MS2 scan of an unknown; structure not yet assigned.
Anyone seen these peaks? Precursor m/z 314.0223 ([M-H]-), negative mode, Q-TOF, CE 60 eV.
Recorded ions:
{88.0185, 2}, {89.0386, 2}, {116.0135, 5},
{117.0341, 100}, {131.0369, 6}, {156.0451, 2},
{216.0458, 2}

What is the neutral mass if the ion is [M-H]-? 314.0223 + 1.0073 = 315.0296 Da.
Formula: C16H10ClNO4, -0.8 ppm, RDBE 12 (one of 74 candidates at 10 ppm).
Breaking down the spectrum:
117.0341 C8H5O-, loss of C8H4ClNO3
116.0135 C7H2NO-, loss of C9H7ClO3
Confirmed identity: 4-(1-benzofuran-3-amido)-2-chlorobenzoic acid, C16H10ClNO4, O=C(O)c1ccc(NC(=O)c2coc3ccccc23)cc1Cl
